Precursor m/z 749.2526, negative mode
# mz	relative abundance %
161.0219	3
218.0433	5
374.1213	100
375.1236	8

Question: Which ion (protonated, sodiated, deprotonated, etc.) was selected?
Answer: [2M-H]-
Question: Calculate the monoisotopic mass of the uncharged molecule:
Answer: 375.1294
Question: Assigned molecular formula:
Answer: C17H20F3NO5
Question: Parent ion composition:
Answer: C34H39F6N2O10-
Question: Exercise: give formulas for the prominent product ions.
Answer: 218.0433 C9H7F3NO2-; 161.0219 C7H4F3O-
Question: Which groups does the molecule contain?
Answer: carboxylic acid, amide, benzene ring, trifluoromethyl
Question: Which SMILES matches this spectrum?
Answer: O=C(COc1ccccc1C(F)(F)F)NCC(C(=O)O)C1CCOCC1
Question: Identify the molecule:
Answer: 2-(oxan-4-yl)-3-{2-[2-(trifluoromethyl)phenoxy]acetamido}propanoic acid
Question: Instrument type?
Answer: Bruker timsTOF Pro 2
Question: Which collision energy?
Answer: 40 eV
Question: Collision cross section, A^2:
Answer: 259.5
